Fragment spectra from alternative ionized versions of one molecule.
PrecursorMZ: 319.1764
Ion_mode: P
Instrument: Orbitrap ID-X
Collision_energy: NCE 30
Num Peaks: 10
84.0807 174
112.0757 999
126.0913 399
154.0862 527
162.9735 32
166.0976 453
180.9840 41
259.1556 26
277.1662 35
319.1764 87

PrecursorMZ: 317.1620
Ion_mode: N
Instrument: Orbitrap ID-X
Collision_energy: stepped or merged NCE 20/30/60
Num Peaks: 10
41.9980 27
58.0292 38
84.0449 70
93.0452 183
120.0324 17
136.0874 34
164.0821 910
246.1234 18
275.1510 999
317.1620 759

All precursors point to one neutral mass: 318.1691 from 319.1764 as [M+H]+; 318.1693 from 317.1620 as [M-H]-.
Formula: C16H22N4O3
Fragments: from the [M-H]- precursor, 275.1510 C14H19N4O2-, 164.0821 C8H10N3O-, 93.0452 C5H5N2-, 84.0449 C4H6NO-, 58.0292 C2H4NO-
Smiles: CC(=O)N1CCCC(C(=O)Nc2cc(C(=O)N(C)C)ccn2)C1
